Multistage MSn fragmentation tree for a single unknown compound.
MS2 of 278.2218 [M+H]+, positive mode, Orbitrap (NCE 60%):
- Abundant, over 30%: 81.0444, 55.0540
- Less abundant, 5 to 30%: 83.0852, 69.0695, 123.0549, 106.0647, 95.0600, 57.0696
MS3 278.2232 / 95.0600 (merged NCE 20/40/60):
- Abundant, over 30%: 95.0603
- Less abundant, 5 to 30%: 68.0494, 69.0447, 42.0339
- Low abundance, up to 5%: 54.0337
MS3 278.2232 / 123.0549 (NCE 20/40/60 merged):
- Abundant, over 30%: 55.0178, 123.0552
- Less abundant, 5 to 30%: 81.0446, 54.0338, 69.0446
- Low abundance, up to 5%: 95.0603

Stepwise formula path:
C16H28N3O+, minus C11H21NO gives C5H7N2+
C16H28N3O+, minus C10H21N gives C6H7N2O+
FORMULA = C16H27N3O
SMILES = CC1(C)CC(NC(=O)CCc2cn[nH]c2)CC(C)(C)C1
NAME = 3-(1H-PYRAZOL-4-YL)-N-(3,3,5,5-TETRAMETHYLCYCLOHEXYL)PROPANAMIDE
